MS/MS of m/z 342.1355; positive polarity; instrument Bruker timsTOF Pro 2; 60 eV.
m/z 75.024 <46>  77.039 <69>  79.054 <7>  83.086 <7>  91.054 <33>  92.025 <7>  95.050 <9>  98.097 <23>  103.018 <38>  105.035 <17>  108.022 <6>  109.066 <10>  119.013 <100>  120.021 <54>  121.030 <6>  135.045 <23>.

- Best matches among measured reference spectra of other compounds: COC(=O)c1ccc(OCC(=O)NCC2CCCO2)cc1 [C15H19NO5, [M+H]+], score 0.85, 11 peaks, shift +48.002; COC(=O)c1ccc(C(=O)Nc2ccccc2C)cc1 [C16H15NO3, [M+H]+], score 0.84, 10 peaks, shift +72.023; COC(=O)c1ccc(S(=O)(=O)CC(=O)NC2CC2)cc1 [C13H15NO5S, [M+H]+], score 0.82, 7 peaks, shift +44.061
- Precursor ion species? [M+H]+
- Best-fit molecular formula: C16H23NO5S
- Precursor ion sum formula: C16H24NO5S+
- Characteristic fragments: 135.045 = methylenedioxybenzyl or methoxybenzoyl, 105.035 = benzoyl, 77.039 = phenyl
- Top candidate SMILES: C1CC1(C)C(C)N(C)S(=O)(=O)c1ccc(C(=O)OC)cc1OC
